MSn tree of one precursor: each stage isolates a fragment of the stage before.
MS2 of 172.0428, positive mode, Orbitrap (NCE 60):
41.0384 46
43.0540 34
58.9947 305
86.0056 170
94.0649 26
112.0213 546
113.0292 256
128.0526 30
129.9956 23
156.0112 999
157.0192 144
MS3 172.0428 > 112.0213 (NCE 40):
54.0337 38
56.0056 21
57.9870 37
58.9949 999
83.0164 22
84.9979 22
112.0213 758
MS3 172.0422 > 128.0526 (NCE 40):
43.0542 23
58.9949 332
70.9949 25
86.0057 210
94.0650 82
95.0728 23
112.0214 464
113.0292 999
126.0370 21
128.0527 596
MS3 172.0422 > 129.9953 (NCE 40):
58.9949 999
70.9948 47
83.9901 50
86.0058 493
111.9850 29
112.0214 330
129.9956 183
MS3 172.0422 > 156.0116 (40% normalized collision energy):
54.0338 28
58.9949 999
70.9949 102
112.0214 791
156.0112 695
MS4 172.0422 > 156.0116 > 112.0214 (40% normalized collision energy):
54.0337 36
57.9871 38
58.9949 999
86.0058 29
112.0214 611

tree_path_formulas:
C7H10NO2S+ -(C2H4O2)-> C5H6NS+
C7H10NO2S+ -(CO2)-> C6H10NS+
C7H10NO2S+ -(C3H6)-> C4H4NO2S+
C7H10NO2S+ -(CH4)-> C6H6NO2S+ -(CO2)-> C5H6NS+
What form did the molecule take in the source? [M+H]+. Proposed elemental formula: C7H9NO2S. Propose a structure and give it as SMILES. CC(C)c1ncc(C(=O)O)s1.
